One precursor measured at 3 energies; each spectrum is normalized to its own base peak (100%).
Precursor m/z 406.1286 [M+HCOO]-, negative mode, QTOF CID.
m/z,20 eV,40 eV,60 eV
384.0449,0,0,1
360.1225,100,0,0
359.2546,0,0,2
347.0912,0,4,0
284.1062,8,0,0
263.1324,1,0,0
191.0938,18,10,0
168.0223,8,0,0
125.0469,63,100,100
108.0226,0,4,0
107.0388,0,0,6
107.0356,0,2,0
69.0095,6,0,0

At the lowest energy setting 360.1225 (C17H19ClN5O2-) is the base peak; at the highest, 125.0469 (C4H5N4O-) is.
1. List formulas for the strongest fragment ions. 360.1225 C17H19ClN5O2-; 191.0938 C9H11N4O-; 125.0469 C4H5N4O-
2. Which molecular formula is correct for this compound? C17H20ClN5O2
3. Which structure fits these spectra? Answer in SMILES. Cc1ccc(C(=O)N2CCC(n3cnc(C(N)=O)c3N)CC2)c(Cl)c1
